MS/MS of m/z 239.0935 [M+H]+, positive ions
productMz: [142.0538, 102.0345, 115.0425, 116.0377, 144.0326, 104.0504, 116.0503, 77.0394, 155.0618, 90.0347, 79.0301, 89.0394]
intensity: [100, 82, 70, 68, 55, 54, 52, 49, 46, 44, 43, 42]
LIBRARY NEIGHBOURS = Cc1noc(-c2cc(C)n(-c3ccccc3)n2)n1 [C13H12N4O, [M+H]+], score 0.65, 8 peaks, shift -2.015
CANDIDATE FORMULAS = C13H10N4O (+3.2 ppm), C11H15N2O2P (-3.7 ppm), C9H15FO6 (+4.0 ppm), C8H16FN2O3P (-8.5 ppm); 15 CHNOPSFCl formulas within 10 ppm
FORMULA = C13H10N4O
SMILES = CN(C(=O)c1cncnc1)c1ccccc1C#N
INSTRUMENT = Bruker timsTOF Pro 2
COLLISION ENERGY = 60 eV
CCS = 153.7
